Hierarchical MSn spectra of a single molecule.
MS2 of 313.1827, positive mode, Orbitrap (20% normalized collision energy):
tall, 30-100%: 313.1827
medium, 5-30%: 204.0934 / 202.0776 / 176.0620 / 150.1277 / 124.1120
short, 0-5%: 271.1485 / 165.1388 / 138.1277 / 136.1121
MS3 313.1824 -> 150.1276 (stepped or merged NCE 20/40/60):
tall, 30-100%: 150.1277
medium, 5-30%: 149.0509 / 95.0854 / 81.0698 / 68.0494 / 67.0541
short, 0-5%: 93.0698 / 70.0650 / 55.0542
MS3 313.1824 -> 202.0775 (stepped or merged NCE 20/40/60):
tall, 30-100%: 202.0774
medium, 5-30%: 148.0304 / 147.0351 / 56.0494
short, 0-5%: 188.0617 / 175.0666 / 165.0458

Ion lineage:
C18H22FN4+ -(C8H6FN3)-> C10H16N+
C18H22FN4+ -(C7H13N)-> C11H9FN3+
ADDUCT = [M+H]+
FORMULA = C18H21FN4
SMILES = Fc1ccc2ncnc(N3CC(N4CC5CCCC5C4)C3)c2c1
